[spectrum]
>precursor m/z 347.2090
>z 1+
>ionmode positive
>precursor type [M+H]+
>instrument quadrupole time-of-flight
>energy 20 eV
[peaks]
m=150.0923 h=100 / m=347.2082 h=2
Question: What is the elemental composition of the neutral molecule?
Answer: C18H26N4O3
Question: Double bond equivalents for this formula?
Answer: 8
Question: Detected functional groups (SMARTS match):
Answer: alcohol; methoxy; tertiary amine; pyridine; piperidine
Question: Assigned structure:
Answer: COc1cc(C)c(CN2CCCC(O)(Cc3nc(C)no3)C2)c(C)n1
